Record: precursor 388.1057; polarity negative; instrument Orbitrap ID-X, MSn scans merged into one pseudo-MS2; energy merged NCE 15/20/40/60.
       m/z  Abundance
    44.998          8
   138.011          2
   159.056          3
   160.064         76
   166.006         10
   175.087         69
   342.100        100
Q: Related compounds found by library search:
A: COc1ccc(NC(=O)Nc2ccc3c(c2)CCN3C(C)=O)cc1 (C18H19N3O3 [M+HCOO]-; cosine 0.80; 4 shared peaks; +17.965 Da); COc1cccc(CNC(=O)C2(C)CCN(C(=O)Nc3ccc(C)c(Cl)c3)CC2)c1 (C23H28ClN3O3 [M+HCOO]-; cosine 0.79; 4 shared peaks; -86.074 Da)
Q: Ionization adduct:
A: [M+HCOO]-
Q: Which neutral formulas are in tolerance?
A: C15H22Cl2F3N (-1.9 ppm), C11H14F5N5O2 (+2.1 ppm), C18H18ClN3O2 (-3.7 ppm), C14H14ClN9 (+4.2 ppm), C11H17F4N5OS (-4.4 ppm); 36 CHNOPSFCl formulas within 5 ppm
Q: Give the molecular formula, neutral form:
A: C18H18ClN3O2
Q: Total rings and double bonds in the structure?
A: 11
Q: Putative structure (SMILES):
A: CN1C(=O)CCc2cc(NC(=O)NCc3ccc(Cl)cc3)ccc21
